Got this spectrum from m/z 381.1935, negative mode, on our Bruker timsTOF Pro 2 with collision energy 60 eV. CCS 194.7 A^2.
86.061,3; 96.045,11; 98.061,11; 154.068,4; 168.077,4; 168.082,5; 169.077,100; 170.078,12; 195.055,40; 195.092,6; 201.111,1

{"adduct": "[M-H]-", "formula": "C21H26N4O3", "fragments": "195.055 C12H7N2O-; 169.077 C11H9N2-; 96.045 C5H6NO-", "smiles": "CN(C)C(=O)CC1(O)CCCN(C(=O)Nc2ccnc(-c3ccccc3)c2)C1"}
